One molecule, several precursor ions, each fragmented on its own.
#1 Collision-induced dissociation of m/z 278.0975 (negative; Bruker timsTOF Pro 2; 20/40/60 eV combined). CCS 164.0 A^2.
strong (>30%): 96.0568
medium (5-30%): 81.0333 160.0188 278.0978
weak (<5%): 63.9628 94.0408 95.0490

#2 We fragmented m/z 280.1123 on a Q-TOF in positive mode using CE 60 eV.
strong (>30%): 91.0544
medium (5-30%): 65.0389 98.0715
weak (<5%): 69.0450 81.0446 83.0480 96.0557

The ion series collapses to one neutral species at 279.1048 from 278.0975 as [M-H]-; 279.1050 from 280.1123 as [M+H]+.
formula	C13H17N3O2S
fragments	from the [M-H]- precursor, 160.0188 C4H6N3O2S-; 96.0568 C4H6N3-
smiles	CC(CS(=O)(=O)Nc1ccnn1C)c1ccccc1
